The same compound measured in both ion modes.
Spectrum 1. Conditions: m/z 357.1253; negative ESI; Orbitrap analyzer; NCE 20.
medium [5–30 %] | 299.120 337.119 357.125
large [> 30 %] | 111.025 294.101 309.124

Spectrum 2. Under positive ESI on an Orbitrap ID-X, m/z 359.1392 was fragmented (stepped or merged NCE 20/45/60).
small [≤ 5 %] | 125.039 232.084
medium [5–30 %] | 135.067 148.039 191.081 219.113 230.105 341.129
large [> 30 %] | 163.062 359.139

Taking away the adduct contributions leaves 358.1326 from 357.1253 as [M-H]-, 358.1319 from 359.1392 as [M+H]+.
- What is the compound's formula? C19H19FN2O4
- Assign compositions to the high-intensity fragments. from the [M-H]- precursor, 337.119 C19H17N2O4-, 309.124 C18H17N2O3-, 299.120 C17H16FN2O2-, 294.101 C17H14N2O3-
- Propose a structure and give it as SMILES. COc1ccc(NC(=O)COc2ccccc2F)cc1N1CCCC1=O
